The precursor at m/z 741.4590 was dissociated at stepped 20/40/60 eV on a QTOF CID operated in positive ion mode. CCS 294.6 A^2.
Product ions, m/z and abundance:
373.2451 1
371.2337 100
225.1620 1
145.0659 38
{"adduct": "[2M+H]+", "formula": "C22H30N2O3", "smiles": "CC1CN(C(=O)C2CCN(C(=O)c3ccc4c(c3)CCC4)CC2)CC(C)O1"}
